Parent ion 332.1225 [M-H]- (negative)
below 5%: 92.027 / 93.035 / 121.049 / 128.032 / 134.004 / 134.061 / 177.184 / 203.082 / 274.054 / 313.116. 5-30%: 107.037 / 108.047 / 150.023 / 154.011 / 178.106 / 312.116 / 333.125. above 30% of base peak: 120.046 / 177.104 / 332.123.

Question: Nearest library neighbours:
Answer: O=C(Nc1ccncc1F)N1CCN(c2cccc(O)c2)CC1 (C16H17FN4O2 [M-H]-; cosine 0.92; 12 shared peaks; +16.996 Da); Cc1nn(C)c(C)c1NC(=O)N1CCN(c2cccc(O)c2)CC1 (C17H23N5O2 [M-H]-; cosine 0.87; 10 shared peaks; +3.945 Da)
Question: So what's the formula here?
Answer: C17H17F2N3O2
Question: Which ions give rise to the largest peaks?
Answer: 312.116 C17H15FN3O2-, 177.104 C10H13N2O-, 154.011 C7H2F2NO-, 134.061 C8H8NO-, 134.004 C7HFNO-, 128.032 C6H4F2N-, 120.046 C7H6NO-, 107.037 C6H5NO-
Question: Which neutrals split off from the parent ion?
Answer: FH (hydrogen fluoride) to 312.116
Question: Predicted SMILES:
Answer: O=C(Nc1ccc(F)cc1F)N1CCN(c2cccc(O)c2)CC1
Question: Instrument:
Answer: Bruker timsTOF Pro 2
Question: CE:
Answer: 20/40/60 eV combined
Question: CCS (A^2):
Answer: 181.9
